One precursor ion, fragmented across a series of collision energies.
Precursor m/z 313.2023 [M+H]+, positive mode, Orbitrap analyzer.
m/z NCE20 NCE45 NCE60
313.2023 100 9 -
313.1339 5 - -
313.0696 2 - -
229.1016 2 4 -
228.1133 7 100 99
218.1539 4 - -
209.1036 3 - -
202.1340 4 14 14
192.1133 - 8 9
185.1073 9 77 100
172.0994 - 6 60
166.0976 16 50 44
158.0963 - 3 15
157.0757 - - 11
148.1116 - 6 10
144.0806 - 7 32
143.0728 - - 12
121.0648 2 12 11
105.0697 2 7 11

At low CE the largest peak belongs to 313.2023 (C18H25N4O+); by high CE, 185.1073 (C12H13N2+) is largest.
FRAGMENTS: 228.1133 C13H14N3O+; 202.1340 C12H16N3+; 185.1073 C12H13N2+; 172.0994 C11H12N2+; 157.0757 C10H9N2+; 105.0697 C8H9+
FORMULA: C18H24N4O
SMILES: Cn1nccc1-c1ccc(CCNC(=O)NC2CCCC2)cc1
NAME: 3-cyclopentyl-1-{2-[4-(1-methyl-1H-pyrazol-5-yl)phenyl]ethyl}urea
